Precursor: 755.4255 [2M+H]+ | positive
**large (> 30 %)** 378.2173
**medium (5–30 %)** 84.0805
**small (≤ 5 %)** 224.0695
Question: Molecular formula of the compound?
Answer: C23H27N3O2
Question: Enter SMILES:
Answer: O=C(Nc1ccccc1)c1cccc(C(=O)N2CCC(CN3CCCC3)C2)c1
Question: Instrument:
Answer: Bruker timsTOF Pro 2
Question: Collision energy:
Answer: 20/40/60 eV combined
Question: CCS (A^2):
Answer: 264.3
